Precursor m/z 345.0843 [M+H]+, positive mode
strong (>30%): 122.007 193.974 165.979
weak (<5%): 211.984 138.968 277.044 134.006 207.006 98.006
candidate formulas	C11H19F2N2O4PS (-0.3 ppm), C16H16N4OS2 (+1.4 ppm), C13H20ClF2O4P (+4.2 ppm), C12H22ClFN2O2S2 (-7.3 ppm), C14H16O10 (+7.8 ppm); 107 CHNOPSFCl formulas within 10 ppm
formula	C16H16N4OS2
fragments	193.974 C8H4NOS2+, 165.979 C7H4NS2+
groups	amide; pyrrolidine; thiophene; pyrazole; thiazole
smiles	c1(C(=O)N2CCCC2Cn2cccn2)csc(-c2cccs2)n1
instrument	Bruker timsTOF Pro 2
collision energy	60 eV
ccs	179.9
